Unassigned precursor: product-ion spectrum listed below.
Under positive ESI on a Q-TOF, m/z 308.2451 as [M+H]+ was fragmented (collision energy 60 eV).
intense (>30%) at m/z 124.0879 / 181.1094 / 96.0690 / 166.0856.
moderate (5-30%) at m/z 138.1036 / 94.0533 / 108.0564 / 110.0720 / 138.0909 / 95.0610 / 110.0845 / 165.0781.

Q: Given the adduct [M+H]+, what is the neutral mass? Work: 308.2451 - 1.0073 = 307.2378 Da.
Candidates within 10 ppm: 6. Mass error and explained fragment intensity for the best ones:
C13H30FN5O2 -1.7 ppm, 21%
C16H29N5O +2.0 ppm, 100%
C14H34N3O2P -3.4 ppm, 21%
Consensus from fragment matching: C16H29N5O (+2.0 ppm error, RDBE 5).
Formulas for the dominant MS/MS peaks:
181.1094 C8H13N4O+, loss of C8H17N
166.0856 C7H10N4O+, loss of C9H20N
138.1036 C7H12N3+, loss of C9H18N2O
124.0879 C6H10N3+, loss of C10H20N2O
108.0564 C5H6N3+, loss of C11H24N2O
96.0690 C5H8N2+, loss of C11H22N3O
94.0533 C5H6N2+, loss of C11H24N3O
These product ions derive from CN(C)c1ncc(CNC(=O)N(C)C2CCCCCC2)n1C, molecular formula C16H29N5O.
